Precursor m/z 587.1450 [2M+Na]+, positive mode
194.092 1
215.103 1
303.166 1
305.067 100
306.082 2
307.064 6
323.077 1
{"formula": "C13H15ClN2O3", "instrument": "Bruker timsTOF Pro 2", "collision_energy": "60 eV", "ccs": "235.0"}
